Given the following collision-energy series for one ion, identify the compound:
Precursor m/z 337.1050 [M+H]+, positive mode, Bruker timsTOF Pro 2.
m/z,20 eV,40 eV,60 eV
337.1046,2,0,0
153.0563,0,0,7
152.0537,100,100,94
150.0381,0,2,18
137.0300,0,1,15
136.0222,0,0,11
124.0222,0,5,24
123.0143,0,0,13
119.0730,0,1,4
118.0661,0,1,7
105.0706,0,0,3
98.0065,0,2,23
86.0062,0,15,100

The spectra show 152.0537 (C8H10NS+) as the strongest signal at low energy, with 86.0062 (C3H4NS+) taking its place at high energy.
{"formula": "C16H20N2O2S2", "smiles": "Cc1ccc(C)c(S(=O)(=O)NC2(c3nccs3)CCCC2)c1"}
